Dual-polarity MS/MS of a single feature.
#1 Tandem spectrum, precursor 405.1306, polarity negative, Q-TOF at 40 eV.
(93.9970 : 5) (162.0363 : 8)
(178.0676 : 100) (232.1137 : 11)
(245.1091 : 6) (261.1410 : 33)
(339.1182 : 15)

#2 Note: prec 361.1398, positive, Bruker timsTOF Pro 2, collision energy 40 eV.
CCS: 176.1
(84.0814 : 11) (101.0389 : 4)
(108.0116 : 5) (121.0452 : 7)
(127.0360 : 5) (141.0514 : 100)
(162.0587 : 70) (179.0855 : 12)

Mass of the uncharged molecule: 360.1324 from 405.1306 as [M+HCOO]-, 360.1325 from 361.1398 as [M+H]+.
1. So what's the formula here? C16H22F2N2O3S
2. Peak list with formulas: from the [M+HCOO]- precursor, 339.1182 C16H20FN2O3S-, 261.1410 C15H18FN2O-, 245.1091 C14H14FN2O-, 178.0676 C10H9FNO-, 162.0363 C9H5FNO-
3. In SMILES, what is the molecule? CC(CC(=O)NC1CCCN(S(C)(=O)=O)C1)c1ccc(F)cc1F
